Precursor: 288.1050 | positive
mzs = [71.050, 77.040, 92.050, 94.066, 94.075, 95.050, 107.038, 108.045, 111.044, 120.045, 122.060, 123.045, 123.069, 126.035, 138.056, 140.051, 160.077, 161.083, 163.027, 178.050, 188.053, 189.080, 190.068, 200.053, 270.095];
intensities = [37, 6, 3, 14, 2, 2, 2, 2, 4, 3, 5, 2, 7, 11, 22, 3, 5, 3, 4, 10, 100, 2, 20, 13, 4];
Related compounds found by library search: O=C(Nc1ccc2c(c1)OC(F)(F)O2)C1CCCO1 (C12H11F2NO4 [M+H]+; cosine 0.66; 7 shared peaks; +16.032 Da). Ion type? [M+H]+. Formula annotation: C13H15F2NO4. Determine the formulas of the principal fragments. 190.068 C8H10F2NO2+, 188.053 C8H8F2NO2+, 71.050 C4H7O+. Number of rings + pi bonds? 6. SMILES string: COc1ccc(NC(=O)C2CCCO2)cc1OC(F)F. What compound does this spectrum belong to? N-[3-(difluoromethoxy)-4-methoxyphenyl]oxolane-2-carboxamide. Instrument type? Bruker timsTOF Pro 2. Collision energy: 40 eV. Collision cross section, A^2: 163.6.
